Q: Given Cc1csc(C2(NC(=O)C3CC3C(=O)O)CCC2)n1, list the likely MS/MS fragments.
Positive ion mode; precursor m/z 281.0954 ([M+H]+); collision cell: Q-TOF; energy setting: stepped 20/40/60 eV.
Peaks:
large (>30%) at m/z 152.053 137.030.
medium (5-30%) at m/z 281.096 112.022 154.050.
small (<5%) at m/z 150.038 136.022 113.026 141.049 139.026 119.073 118.065.
